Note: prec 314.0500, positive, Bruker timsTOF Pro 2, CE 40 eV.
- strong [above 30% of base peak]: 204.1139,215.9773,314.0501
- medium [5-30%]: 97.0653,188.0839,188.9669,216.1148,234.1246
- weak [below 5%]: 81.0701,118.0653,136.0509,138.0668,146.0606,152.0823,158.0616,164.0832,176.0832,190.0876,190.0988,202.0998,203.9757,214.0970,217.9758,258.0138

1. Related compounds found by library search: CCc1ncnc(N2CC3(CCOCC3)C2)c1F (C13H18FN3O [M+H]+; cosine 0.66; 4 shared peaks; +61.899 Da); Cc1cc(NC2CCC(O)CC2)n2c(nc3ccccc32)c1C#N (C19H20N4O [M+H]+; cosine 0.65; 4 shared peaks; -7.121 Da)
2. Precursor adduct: [M+H]+
3. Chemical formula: C12H16BrN3O2
4. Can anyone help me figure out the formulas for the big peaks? 234.1246 C12H16N3O2+, 216.1148 C12H14N3O+, 215.9773 C6H7BrN3O+, 204.1139 C11H14N3O+, 202.0998 C11H12N3O+, 188.9669 C5H6BrN2O+, 188.0839 C10H10N3O+, 97.0653 C6H9O+
5. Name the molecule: 4-bromo-2-methyl-5-{2-oxa-7-azaspiro[4.4]nonan-7-yl}-2,3-dihydropyridazin-3-one
6. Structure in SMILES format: Cn1ncc(N2CCC3(CCOC3)C2)c(Br)c1=O
